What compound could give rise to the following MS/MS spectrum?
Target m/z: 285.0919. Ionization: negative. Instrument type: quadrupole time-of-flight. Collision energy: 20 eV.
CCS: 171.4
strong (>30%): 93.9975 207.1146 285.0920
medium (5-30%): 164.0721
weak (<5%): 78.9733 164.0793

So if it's [M-H]-, the molecule itself is 285.0919 + 1.0073 = 286.0992 Da.
42 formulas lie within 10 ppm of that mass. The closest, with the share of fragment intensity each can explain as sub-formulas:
C11H16FN4O2P -1.1 ppm, 99%
C12H18N2O4S +1.6 ppm, 100%
C7H19ClN6O2S +4.6 ppm, 99%
C8H17F2N4O3P -5.1 ppm, 97%
Assigned: C12H18N2O4S; ppm error +1.6; rings + double bonds 5.
Can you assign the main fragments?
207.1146 C11H15N2O2-, loss of CH2O2S
164.0721 C9H10NO2-, loss of C3H7NO2S
93.9975 CH4NO2S-, loss of C11H13NO2
78.9733 HNO2S-, loss of C12H16NO2
Here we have N-(2-methanesulfonamidoethyl)-4-(methoxymethyl)benzamide, C12H18N2O4S, whose SMILES is S(C)(=O)(=O)NCCNC(=O)c1ccc(COC)cc1.
